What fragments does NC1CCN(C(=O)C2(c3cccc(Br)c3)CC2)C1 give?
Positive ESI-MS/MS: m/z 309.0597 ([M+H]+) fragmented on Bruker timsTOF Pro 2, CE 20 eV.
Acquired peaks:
MAJOR, >30%:
116.0628 [C9H8+],194.9804 [C9H8Br+],222.9759 [C10H8BrO+],309.0595 [C14H18BrN2O+]
MODERATE, 5-30%:
224.9780 [C9H8BrNO+],281.0656 [C13H18BrN2+]
MINOR, <5%:
70.0654 [C4H8N+],115.0538 [C9H7+],224.9668,281.0565
CCS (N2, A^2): 162.1
